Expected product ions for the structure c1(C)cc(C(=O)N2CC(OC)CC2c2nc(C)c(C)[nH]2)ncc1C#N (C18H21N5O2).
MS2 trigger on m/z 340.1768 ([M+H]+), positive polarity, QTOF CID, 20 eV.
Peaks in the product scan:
(147.0922 1.00)(C9H11N2+)  (340.1772 0.42)(C18H22N5O2+)  (308.1508 0.22)(C17H18N5O+)  (123.0922 0.06)(C7H11N2+)  (218.0932 0.05)(C11H12N3O2+)  (244.1081 0.04)(C13H14N3O2+)
CCS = 189.3
